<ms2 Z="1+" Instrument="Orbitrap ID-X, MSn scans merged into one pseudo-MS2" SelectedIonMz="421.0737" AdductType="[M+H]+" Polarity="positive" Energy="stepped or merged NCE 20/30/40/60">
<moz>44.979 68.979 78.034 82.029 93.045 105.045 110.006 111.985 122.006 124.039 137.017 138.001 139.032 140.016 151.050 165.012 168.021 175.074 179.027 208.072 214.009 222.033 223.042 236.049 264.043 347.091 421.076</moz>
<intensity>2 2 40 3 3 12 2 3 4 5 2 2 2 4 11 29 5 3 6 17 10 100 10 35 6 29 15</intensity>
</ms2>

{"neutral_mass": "420.0659", "candidate_formulas": "C18H17ClN4O4S (+1.2 ppm), C24H12N4O2S (-4.0 ppm), C14H15F2N4O7P (+4.2 ppm); 152 CHNOPSFCl formulas within 5 ppm", "formula": "C18H17ClN4O4S", "fragments": "264.043 C11H10N3O3S+, 236.049 C10H10N3O2S+, 222.033 C9H8N3O2S+, 214.009 C9H9ClNOS+, 168.021 C8H7ClNO+", "smiles": "COc1ccc(Cl)cc1NC(=O)CSc1ccnc2c1c(=O)n(C)c(=O)n2C"}
